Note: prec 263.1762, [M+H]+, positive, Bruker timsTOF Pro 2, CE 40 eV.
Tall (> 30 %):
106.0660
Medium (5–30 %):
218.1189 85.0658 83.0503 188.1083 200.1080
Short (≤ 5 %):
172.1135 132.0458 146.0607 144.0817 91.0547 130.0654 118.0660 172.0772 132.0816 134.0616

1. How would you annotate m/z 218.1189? C13H16NO2+
2. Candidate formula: C15H22N2O2
3. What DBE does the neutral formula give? 6
4. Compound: N-{2-[(ethylamino)methyl]phenyl}oxane-4-carboxamide
5. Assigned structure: CCNCc1ccccc1NC(=O)C1CCOCC1
